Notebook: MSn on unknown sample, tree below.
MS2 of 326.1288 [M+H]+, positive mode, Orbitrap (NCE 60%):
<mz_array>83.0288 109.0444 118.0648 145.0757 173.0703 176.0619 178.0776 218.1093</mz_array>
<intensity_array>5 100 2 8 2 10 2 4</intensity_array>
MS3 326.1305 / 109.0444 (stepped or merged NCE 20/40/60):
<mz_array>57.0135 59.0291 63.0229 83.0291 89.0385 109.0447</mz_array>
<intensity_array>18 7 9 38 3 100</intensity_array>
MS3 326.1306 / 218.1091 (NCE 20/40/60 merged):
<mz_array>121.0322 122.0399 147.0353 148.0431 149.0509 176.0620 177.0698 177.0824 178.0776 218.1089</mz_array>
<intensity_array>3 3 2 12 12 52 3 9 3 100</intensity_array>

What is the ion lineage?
C18H17FN3O2+, minus C11H11N3O2 gives C7H6F+
Formula: C18H16FN3O2
Smiles: Cc1cc2cc(NC(=O)C(=O)NCc3ccc(F)cc3)ccc2[nH]1
